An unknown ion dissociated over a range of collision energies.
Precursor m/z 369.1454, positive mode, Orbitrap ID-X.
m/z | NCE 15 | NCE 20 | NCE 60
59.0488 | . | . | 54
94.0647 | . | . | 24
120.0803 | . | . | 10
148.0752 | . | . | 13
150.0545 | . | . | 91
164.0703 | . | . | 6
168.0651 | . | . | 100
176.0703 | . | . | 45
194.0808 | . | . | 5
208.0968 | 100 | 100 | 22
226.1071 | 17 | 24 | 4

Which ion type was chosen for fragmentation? [M+H]+. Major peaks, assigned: 208.0968 C11H14NO3+, 176.0703 C10H10NO2+, 150.0545 C8H8NO2+, 148.0752 C9H10NO+, 120.0803 C8H10N+, 94.0647 C6H8N+, 59.0488 C3H7O+. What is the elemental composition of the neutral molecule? C20H20N2O5. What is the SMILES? COCCn1c(C)cc(C)c(C(=O)Nc2ccc3occc(=O)c3c2)c1=O.
